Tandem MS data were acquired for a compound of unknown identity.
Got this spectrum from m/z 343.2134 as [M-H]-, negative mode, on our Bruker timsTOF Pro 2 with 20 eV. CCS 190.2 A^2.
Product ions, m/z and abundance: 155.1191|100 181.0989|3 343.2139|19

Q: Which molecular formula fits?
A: C19H28N4O2
Q: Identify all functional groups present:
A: amide, aniline nitrogen, urea, benzene ring, pyrrolidine
Q: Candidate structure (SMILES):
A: O=C(NCCNC(=O)C1CCCC1)NC1CCN(c2ccccc2)C1
Q: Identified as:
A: N-(2-{[(1-phenylpyrrolidin-3-yl)carbamoyl]amino}ethyl)cyclopentanecarboxamide
